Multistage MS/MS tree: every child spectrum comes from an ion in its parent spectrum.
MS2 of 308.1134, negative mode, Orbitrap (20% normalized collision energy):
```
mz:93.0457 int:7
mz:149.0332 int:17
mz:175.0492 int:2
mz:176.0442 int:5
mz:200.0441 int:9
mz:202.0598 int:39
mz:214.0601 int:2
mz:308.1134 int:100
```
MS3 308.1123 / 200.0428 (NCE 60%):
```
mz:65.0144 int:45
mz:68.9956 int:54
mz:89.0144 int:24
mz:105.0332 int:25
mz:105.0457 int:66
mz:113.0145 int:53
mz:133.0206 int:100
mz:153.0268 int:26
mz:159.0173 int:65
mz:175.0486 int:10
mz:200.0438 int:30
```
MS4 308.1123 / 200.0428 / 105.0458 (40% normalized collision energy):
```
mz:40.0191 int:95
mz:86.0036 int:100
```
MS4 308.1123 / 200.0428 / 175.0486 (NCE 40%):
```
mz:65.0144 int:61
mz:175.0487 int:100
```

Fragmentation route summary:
C14H13F3N5-, minus C6H8N2 gives C8H5F3N3-, minus C2F3N gives C6H5N2-
Q: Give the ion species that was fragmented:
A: [M-H]-
Q: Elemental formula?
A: C14H14F3N5
Q: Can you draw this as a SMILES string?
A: Cc1nc(NC2CN(c3ccccn3)C2)cc(C(F)(F)F)n1
